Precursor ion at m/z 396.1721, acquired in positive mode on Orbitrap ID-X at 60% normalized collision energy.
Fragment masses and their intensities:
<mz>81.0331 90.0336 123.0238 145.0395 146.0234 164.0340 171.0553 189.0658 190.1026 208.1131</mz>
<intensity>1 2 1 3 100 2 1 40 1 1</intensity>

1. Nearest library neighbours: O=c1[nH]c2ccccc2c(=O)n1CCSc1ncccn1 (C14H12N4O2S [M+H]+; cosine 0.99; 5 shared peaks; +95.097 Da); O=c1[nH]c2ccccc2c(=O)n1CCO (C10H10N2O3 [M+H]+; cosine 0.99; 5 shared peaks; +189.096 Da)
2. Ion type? [M+H]+
3. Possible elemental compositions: C13H24F2N7O3P (+0.5 ppm), C22H22FN3O3 (+0.8 ppm), C24H26ClNO2 (-1.0 ppm), C20H24F3N3S (+1.3 ppm), C16H28Cl2FN5O (-1.7 ppm); 48 CHNOPSFCl formulas within 5 ppm
4. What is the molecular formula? C22H22FN3O3
5. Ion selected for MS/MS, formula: C22H23FN3O3+
6. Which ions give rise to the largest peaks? 189.0658 C10H9N2O2+; 146.0234 C8H4NO2+; 145.0395 C8H5N2O+
7. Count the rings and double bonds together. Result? 13
8. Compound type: Carbonyl compounds
9. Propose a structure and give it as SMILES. O=C(c1ccc(F)cc1)C1CCN(CCn2c(=O)[nH]c3ccccc3c2=O)CC1
10. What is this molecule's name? Ketanserin
